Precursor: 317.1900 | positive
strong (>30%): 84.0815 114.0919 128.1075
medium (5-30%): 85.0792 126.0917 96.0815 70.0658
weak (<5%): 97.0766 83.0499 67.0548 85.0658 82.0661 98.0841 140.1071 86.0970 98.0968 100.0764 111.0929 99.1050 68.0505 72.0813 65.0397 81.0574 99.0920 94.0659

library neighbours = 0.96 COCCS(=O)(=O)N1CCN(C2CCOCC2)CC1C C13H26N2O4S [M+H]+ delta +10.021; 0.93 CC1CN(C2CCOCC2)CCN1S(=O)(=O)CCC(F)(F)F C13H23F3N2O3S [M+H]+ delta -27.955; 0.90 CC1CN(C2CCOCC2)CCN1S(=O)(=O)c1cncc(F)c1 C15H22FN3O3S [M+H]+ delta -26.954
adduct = [M+H]+
formula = C15H28N2O3S
groups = tertiary amine; sulfonamide; piperazine
smiles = CC1CN(C2CCOCC2)CCN1S(=O)(=O)CCC1CC1
instrument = Bruker timsTOF Pro 2
collision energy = 60 eV
ccs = 178.2
